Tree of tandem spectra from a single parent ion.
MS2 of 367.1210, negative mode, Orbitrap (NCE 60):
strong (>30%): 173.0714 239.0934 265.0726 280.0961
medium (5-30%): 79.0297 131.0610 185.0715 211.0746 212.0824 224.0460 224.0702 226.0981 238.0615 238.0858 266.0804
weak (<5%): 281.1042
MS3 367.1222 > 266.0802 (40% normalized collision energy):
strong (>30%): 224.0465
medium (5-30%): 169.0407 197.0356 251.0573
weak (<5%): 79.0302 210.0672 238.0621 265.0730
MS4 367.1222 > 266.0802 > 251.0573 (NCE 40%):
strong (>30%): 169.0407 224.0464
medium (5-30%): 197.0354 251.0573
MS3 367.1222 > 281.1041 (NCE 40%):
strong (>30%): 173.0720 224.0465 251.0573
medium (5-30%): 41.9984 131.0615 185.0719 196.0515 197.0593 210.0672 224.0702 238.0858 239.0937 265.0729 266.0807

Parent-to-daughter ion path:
C16H17F2N4O4- -(C2H7F2O2)-> C14H10N4O2- -(CH3)-> C13H7N4O2-
C16H17F2N4O4- -(CH4F2O2)-> C15H13N4O2-
Question: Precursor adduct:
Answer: [M+HCOO]-
Question: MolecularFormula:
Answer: C15H16F2N4O2
Question: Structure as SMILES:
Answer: CC(=O)Nc1cc(C(=O)Nc2cnn(C)c2C(F)F)ccc1C
Question: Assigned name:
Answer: N-[5-(difluoromethyl)-1-methyl-1H-pyrazol-4-yl]-3-acetamido-4-methylbenzamide
